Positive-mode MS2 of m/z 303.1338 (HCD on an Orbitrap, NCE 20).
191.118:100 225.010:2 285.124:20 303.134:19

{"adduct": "[M+H]+", "formula": "C16H18N2O4", "rdbe": "9", "smiles": "O=C1CCCCN1c1cccc(NC(=O)C2(C(=O)O)CC2)c1"}
